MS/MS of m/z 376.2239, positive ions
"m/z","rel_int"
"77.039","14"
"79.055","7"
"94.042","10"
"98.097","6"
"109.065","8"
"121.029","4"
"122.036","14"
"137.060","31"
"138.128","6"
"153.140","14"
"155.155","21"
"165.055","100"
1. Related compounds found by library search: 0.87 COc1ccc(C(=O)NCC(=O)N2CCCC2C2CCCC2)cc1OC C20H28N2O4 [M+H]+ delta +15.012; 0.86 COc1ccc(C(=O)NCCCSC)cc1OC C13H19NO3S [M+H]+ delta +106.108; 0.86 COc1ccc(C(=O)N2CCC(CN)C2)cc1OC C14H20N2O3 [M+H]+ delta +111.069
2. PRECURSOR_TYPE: [M+H]+
3. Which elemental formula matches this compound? C20H29N3O4
4. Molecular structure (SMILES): COc1ccc(C(=O)NCC(=O)N2CC3CCCCN3CC2C)cc1OC
5. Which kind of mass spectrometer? Bruker timsTOF Pro 2
6. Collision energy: 60 eV
7. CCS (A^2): 193.1
